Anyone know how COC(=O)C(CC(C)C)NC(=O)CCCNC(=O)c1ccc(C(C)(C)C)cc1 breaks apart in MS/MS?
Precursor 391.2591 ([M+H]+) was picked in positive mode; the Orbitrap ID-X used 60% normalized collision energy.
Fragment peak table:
strong (>30%): 161.0960 [C11H13O+]
medium (5-30%): 146.0724 [C10H10O+] 149.0232
weak (<5%): 91.0539 [C7H7+] 98.0596 [C5H8NO+] 105.0696 153.1384 [C9H17N2+]
